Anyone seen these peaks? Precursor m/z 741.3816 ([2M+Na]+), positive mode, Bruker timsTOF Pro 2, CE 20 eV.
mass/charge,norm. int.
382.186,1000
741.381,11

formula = C18H25N5O3
fragments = 382.186 C18H25N5NaO3+
